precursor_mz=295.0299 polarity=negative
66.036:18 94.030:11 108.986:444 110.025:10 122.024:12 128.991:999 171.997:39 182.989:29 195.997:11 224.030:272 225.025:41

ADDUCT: [M-H]-
FORMULA: C13H10ClFN2O3
PRECURSOR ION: C13H9ClFN2O3-
FRAGMENTS: 224.030 C11H8ClFNO-; 171.997 C7H4ClFNO-; 128.991 C6H3ClF-
RDBE: 9
SMILES: NC(=O)c1ccc(CNC(=O)c2ccc(Cl)c(F)c2)o1
NAME: 5-{[(4-chloro-3-fluorophenyl)formamido]methyl}furan-2-carboxamide
INSTRUMENT: Bruker timsTOF Pro 2
COLLISION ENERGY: 40 eV
CCS: 167.2
